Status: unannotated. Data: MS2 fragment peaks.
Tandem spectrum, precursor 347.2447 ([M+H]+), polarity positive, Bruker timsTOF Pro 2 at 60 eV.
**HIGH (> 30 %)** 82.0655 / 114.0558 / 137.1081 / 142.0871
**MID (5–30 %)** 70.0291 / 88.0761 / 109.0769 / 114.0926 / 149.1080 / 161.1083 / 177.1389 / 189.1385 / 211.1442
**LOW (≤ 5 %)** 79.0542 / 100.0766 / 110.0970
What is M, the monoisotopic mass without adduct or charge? 346.2369. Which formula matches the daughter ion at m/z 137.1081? C8H13N2+. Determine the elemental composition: C19H30N4O2. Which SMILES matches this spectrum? Cn1c(C2CCCN2CCC(=O)N2CCOCC2)nc2c1CCCC2.
